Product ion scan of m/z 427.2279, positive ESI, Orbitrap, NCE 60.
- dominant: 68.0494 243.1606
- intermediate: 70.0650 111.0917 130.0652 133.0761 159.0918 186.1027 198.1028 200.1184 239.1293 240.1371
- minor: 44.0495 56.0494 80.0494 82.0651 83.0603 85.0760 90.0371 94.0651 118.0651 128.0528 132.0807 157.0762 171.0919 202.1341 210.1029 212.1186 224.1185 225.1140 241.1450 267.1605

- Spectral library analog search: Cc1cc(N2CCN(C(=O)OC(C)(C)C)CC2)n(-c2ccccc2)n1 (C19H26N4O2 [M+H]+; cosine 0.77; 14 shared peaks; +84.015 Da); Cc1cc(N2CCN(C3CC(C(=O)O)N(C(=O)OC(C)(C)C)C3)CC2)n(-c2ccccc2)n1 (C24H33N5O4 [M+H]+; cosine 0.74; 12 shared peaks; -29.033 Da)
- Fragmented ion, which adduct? [M+H]+
- Formula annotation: C22H30N6OS
- Any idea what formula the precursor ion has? C22H31N6OS+
- Superclass/class: Carboxylic acids and derivatives / Amino acids, peptides, and analogues
- Can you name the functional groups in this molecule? amide; secondary amine; tertiary amine; thioether; benzene ring; piperazine; pyrrolidine
- Name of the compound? Teneligliptin
- Translate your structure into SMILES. Cc1cc(N2CCN(C3CNC(C(=O)N4CCSC4)C3)CC2)n(-c2ccccc2)n1
